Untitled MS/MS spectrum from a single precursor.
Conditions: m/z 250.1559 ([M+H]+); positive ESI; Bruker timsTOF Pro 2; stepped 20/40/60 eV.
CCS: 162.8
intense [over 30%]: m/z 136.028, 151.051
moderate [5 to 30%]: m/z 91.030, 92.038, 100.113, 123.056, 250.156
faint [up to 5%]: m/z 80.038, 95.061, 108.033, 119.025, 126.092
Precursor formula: C13H20N3O2+
Fragment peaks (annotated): 151.051 C7H7N2O2+; 136.028 C6H4N2O2+; 100.113 C6H14N+
The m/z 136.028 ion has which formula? C6H4N2O2+
Identify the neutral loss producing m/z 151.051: C6H13N
Assigned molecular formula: C13H19N3O2
Predicted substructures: methoxy, urea, pyridine, piperidine
Structure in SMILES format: COc1ncccc1NC(=O)N1CCC(C)CC1
